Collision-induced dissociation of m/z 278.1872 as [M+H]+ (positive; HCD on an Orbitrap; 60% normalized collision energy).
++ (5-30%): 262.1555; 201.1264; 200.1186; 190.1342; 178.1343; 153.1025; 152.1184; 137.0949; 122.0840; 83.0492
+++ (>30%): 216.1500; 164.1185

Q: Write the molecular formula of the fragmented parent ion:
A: C15H24N3O2+
Q: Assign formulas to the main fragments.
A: 262.1555 C14H20N3O2+, 216.1500 C13H18N3+, 200.1186 C12H14N3+, 164.1185 C9H14N3+, 83.0492 C5H7O+
Q: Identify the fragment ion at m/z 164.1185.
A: C9H14N3+
Q: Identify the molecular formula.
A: C15H23N3O2
Q: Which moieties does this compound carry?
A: carboxylic acid, aniline nitrogen, piperidine, pyrimidine
Q: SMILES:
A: Cc1cc(C(C)C)nc(N2CCC(CC(=O)O)CC2)n1
Q: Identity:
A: 2-{1-[4-methyl-6-(propan-2-yl)pyrimidin-2-yl]piperidin-4-yl}acetic acid
